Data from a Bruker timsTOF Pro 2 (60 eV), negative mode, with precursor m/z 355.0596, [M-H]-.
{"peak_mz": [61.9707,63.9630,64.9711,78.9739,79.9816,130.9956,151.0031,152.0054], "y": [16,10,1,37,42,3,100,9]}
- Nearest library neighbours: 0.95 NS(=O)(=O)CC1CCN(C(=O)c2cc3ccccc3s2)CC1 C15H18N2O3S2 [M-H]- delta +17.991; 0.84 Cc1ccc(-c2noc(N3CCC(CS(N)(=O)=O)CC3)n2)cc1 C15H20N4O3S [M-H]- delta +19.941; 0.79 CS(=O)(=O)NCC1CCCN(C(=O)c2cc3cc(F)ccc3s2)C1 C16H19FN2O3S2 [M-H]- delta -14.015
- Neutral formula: C15H17FN2O3S2
- Peak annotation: 151.0031 C8H4FS-, 79.9816 H2NO2S-, 78.9739 HNO2S-, 63.9630 O2S-, 61.9707 NOS-
- Structure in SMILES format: NS(=O)(=O)CC1CCCN(C(=O)c2cc3c(F)cccc3s2)C1
